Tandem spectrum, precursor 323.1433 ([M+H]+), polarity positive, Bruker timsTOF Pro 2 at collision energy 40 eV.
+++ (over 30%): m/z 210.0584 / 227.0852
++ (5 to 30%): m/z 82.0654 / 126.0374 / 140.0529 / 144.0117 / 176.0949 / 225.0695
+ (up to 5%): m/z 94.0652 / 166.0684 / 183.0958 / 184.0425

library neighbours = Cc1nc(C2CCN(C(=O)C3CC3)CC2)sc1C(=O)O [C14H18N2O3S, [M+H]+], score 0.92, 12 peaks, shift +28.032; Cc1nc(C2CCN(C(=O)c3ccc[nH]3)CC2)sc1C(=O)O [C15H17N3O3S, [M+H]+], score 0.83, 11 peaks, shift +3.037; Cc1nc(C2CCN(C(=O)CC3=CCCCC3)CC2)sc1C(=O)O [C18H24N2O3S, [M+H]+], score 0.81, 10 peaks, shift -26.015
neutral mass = 322.1351
formula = C16H22N2O3S
smiles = Cc1nc(C2CCN(C(=O)CC3CCC3)CC2)sc1C(=O)O
